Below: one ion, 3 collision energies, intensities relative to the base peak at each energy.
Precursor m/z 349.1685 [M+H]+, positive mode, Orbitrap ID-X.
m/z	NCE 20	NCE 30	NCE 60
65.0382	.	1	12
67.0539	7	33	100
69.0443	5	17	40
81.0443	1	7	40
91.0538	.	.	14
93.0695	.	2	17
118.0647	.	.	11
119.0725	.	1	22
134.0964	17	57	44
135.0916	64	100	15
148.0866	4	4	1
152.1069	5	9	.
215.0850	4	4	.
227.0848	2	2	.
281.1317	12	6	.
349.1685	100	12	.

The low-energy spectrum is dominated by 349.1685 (C17H25N4O2S+), the high-energy spectrum by 67.0539 (C5H7+).
1. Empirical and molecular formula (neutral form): C17H24N4O2S
2. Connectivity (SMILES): Cc1ccc(S(=O)(=O)NC2CC(Cn3cccn3)C2)cc1N(C)C
